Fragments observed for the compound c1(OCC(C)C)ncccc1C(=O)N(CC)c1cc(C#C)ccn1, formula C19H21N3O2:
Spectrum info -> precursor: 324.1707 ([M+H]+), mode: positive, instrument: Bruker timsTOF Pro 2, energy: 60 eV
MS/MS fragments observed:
strong (>30%): 122.0243 119.0610 102.0344 94.0294
medium (5-30%): 147.0924 118.0529 66.0347
weak (<5%): 145.0766 121.0404 112.0394 93.0458 92.0503 75.0235 67.0190
Collision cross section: 179.5
